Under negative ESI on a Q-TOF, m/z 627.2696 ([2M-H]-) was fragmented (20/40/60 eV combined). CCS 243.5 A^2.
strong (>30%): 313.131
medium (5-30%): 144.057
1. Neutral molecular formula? C16H18N4O3
2. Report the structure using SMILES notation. CC1(C(=O)O)CCN(C(=O)c2ncn(-c3ccccc3)n2)CC1
